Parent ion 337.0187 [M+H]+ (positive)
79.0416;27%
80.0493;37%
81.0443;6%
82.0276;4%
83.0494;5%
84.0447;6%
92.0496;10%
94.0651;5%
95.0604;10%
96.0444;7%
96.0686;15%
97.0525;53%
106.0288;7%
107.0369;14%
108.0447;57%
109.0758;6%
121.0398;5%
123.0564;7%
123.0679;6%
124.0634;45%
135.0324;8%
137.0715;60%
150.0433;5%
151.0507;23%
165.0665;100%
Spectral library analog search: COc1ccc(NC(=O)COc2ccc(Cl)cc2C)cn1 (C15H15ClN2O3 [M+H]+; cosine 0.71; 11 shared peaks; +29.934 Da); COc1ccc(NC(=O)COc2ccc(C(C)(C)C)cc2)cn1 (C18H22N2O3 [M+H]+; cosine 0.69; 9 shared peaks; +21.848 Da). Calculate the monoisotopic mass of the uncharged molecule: 336.0110. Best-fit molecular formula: C14H13BrN2O3. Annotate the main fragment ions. 165.0665 C8H9N2O2+, 137.0715 C7H9N2O+, 124.0634 C6H8N2O+, 108.0447 C6H6NO+, 80.0493 C5H6N+. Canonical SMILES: O=c1ccc(NC(=O)COc2ccc(Br)cc2)cn1C. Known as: 2-(4-bromophenoxy)-N-(1-methyl-6-oxo-1,6-dihydropyridin-3-yl)acetamide. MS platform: Bruker timsTOF Pro 2. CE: 60 eV. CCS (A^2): 176.9.
